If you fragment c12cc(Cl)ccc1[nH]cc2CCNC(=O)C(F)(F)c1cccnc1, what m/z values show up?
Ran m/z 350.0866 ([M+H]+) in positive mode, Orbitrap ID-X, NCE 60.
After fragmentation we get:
strong (>30%): 143.073 [C10H9N+] 178.042 [C10H9ClN+]
medium (5-30%): 129.038 [C6H5F2N+]
weak (<5%): 115.054 [C9H7+] 173.052 [C7H7F2N2O+]
